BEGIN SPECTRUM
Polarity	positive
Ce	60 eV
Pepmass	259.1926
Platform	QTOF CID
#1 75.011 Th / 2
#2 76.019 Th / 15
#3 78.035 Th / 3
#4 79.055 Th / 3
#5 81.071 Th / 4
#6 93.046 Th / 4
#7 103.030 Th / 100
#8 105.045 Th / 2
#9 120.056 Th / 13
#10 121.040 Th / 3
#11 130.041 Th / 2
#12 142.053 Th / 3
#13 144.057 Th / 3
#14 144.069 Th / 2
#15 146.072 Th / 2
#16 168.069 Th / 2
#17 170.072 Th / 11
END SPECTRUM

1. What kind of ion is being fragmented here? [M+H]+
2. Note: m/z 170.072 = C10H8N3+
3. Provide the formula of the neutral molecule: C15H22N4
4. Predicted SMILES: CC1(C)CC(Nc2ncccc2C#N)CC(C)(C)N1
